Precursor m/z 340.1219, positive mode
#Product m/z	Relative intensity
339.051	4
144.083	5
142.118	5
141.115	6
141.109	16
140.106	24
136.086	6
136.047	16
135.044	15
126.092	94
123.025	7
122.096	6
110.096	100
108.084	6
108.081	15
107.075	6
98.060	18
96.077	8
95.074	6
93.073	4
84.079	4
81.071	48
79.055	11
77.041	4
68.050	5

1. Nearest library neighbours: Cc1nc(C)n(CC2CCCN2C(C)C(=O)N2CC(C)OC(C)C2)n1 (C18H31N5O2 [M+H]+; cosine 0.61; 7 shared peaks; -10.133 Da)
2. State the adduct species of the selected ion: [M+H]+
3. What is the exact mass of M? 339.1140
4. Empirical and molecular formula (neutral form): C16H21NO5S
5. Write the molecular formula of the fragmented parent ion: C16H22NO5S+
6. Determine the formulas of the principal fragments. 126.092 C7H12NO+; 110.096 C7H12N+; 81.071 C6H9+
7. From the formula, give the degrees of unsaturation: 7
8. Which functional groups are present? carboxylic acid; sulfonamide; benzene ring; morpholine
9. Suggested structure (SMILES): Cc1ccc(S(=O)(=O)N2CCOC(C)(C3CC3)C2)cc1C(=O)O
10. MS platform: Bruker timsTOF Pro 2
11. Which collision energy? 40 eV
12. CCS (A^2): 175.0
